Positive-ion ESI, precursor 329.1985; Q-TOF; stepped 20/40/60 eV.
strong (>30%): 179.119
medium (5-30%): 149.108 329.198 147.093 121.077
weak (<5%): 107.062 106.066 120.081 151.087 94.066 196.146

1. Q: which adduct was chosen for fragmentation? [M+H]+
2. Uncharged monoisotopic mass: 328.1899
3. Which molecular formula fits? C18H24N4O2
4. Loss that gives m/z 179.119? C8H10N2O
5. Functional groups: amide, methoxy, pyrazole
6. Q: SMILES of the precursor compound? C1CC1c1cc[nH]c1C(=O)NC1CCCc2cnn(CCOC)c21
